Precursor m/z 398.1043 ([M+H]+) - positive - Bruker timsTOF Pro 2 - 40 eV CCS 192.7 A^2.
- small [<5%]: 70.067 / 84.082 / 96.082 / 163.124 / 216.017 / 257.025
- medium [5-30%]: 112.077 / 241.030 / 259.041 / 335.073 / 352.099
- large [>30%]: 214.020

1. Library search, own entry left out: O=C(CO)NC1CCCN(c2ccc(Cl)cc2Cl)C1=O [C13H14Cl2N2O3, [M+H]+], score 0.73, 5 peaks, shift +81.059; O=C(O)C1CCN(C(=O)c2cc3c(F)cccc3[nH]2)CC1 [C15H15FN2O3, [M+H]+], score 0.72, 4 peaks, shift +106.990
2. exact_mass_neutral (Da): 397.0960
3. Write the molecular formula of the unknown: C18H21Cl2N3O3
4. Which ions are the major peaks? 335.073 C17H17Cl2N2O+, 259.041 C11H13Cl2N2O+, 241.030 C11H11Cl2N2+, 214.020 C10H10Cl2N+, 112.077 C6H10NO+
5. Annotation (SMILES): O=C1CCCCC(C(=O)NC2CCCN(c3ccc(Cl)cc3Cl)C2=O)N1
